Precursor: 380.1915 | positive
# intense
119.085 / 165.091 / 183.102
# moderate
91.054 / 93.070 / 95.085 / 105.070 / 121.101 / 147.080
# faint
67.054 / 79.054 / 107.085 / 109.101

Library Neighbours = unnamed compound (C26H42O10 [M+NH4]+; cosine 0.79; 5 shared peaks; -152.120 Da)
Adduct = [M+NH4]+
Candidate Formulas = C16H26O9 (0.0 ppm), C21H22N4S (+3.2 ppm), C15H29F3O2S2 (+4.3 ppm); 40 CHNOPSFCl formulas within 5 ppm
Formula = C16H26O9
Fragments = 183.102 C10H15O3+; 165.091 C10H13O2+; 147.080 C10H11O+; 121.101 C9H13+; 119.085 C9H11+; 105.070 C8H9+; 95.085 C7H11+; 93.070 C7H9+
Class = Prenol lipids / Terpene glycosides
Smiles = CC1=C(COC2OC(CO)C(O)C(O)C2O)C(C(CO)C(=O)O)CC1
Instrument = Orbitrap ID-X
Collision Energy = merged NCE 15/20/60
